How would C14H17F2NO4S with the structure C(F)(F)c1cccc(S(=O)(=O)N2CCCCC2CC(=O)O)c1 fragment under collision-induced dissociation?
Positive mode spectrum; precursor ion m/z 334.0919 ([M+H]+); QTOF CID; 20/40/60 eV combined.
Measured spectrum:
276.0686:7[C14H14NO3S+] 274.0714:100[C12H14F2NO2S+] 190.9980:11[C7H5F2O2S+] 155.0419:7 127.0359:85[C7H5F2+] 101.0202:2
CCS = 166.7
